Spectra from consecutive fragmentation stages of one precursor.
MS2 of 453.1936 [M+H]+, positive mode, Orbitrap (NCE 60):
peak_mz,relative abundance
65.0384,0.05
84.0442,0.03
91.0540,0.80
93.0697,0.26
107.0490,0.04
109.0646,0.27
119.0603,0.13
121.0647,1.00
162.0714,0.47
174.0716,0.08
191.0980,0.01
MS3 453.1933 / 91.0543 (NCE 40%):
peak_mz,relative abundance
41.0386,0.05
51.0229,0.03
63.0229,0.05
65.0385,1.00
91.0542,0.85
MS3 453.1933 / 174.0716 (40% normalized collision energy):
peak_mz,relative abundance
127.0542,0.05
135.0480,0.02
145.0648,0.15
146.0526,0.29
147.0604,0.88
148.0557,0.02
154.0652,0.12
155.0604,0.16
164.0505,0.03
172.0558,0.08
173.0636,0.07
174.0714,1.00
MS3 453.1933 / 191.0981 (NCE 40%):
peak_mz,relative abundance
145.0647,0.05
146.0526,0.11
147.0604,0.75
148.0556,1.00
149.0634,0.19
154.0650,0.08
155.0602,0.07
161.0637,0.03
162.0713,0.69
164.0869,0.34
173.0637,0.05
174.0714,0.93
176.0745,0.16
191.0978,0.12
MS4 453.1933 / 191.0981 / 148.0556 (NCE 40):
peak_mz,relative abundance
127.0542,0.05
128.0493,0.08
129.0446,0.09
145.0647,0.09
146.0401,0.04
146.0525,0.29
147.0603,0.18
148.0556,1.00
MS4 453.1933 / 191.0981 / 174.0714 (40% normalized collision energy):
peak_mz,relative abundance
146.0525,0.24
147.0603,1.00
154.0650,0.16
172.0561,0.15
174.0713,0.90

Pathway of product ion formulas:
C24H26FN4O4+, minus C17H19FN4O4 gives C7H7+
C24H26FN4O4+, minus C13H14N2O4 gives C11H12FN2+, minus C2H5N gives C9H7FN+
C24H26FN4O4+, minus C13H14N2O4 gives C11H12FN2+, minus H3N gives C11H9FN+
Question: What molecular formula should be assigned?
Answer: C24H25FN4O4
Question: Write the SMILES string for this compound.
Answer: COc1ccccc1CN1C(=O)NC(CCC(=O)NCCc2c[nH]c3ccc(F)cc23)C1=O
